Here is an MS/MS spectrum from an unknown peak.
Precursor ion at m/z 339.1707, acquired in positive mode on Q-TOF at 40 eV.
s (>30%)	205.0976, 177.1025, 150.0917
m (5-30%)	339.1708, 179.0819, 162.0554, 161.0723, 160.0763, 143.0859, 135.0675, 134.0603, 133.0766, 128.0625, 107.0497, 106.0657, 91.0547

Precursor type [M+H]+; M(neutral) = 339.1707 - 1.0073 = 338.1634 Da.
Neutral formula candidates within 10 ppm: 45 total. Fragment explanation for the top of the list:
C13H22N8OS -0.9 ppm, 100%
C20H22N2O3 +1.1 ppm, 100%
C17H23FN2O4 -2.3 ppm, 100%
C15H23ClN6O +3.7 ppm, 100%
Fragment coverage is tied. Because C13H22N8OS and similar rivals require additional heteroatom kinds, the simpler C20H22N2O3 is chosen (+1.1 ppm; RDBE 11).
So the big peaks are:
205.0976 C11H13N2O2+, loss of C9H10O
179.0819 C9H11N2O2+, loss of C11H12O
177.1025 C10H13N2O+, loss of C10H10O2
162.0554 C9H8NO2+, loss of C11H15NO
143.0859 C11H11+, loss of C9H12N2O3
135.0675 C8H9NO+, loss of C12H14NO2
134.0603 C8H8NO+, loss of C12H15NO2
128.0625 C10H8+, loss of C10H15N2O3
91.0547 C7H7+, loss of C13H16N2O3
Fragments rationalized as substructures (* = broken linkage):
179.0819 *NC(=O)c1cc(C2CC2)[nH]c(=O)c1
162.0554 *C(=O)c1cc(C2CC2)[nH]c(=O)c1
143.0859 *CC1(c2ccccc2)CC(*)C1
135.0675 *c1cc(C2CC2)[nH]c(=O)c1
In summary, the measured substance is O=C(NC1CC(CO)(c2ccccc2)C1)c1cc(C2CC2)[nH]c(=O)c1, of composition C20H22N2O3.
